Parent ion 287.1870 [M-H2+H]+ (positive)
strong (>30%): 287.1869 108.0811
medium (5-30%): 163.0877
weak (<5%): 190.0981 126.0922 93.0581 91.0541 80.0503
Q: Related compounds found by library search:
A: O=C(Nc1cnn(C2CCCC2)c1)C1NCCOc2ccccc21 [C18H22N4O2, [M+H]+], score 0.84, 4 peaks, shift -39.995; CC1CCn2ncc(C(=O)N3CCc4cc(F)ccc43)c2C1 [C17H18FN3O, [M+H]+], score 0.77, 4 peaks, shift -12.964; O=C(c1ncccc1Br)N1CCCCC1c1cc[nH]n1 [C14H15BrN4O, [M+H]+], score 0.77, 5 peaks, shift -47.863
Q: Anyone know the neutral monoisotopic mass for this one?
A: 288.1950
Q: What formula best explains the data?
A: C16H24N4O
Q: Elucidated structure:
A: O=C(NC1(C2CCNC2)CC1)c1ccnn1C1CCCC1
Q: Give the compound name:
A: 1-cyclopentyl-N-[1-(pyrrolidin-3-yl)cyclopropyl]-1H-pyrazole-5-carboxamide
Q: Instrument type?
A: Bruker timsTOF Pro 2
Q: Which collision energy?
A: 20 eV
Q: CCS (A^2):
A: 174.5
